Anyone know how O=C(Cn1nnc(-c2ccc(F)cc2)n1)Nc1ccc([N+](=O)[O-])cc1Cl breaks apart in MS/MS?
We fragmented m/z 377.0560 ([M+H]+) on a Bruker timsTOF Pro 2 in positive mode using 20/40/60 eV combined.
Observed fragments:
abundant (over 30%): 377.056, 139.019, 122.040, 185.012, 149.052. less abundant (5 to 30%): 138.011.
